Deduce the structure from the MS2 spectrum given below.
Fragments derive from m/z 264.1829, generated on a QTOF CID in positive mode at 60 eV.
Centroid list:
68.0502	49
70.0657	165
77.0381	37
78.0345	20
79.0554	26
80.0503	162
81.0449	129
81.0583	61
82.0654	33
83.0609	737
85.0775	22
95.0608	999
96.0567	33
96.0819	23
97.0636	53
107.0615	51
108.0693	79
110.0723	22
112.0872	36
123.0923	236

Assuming [M+H]+, subtracting the adduct gives 264.1829 - 1.0073 = 263.1756 Da for the neutral.
10 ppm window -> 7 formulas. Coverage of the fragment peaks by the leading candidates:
C10H22FN5O2 -0.5 ppm, 42%
C11H26N3O2P -2.4 ppm, 42%
C13H21N5O +3.9 ppm, 100%
C13H29NS2 +5.6 ppm, 6%
C10H25N5OS -9.0 ppm, 40%
Taking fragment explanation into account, C13H21N5O ranks highest (+3.9 ppm; RDBE 6).
Assigned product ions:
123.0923 C7H11N2+, loss of C6H11N3O
108.0693 C6H8N2+, loss of C7H14N3O
95.0608 C5H7N2+, loss of C8H15N3O
83.0609 C4H7N2+, loss of C9H15N3O
81.0449 C4H5N2+, loss of C9H17N3O
80.0503 C5H6N+, loss of C8H16N4O
70.0657 C4H8N+, loss of C9H14N4O
Substructure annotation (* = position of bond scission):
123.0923 *C(C)Cn1cc(C)cn1
95.0608 *Cn1cc(C)cn1
83.0609 *n1cc(C)cn1
81.0449 *n1cc(C)cn1
The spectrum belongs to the C13H21N5O compound CCCc1nc(CNC(C)Cn2cc(C)cn2)no1.
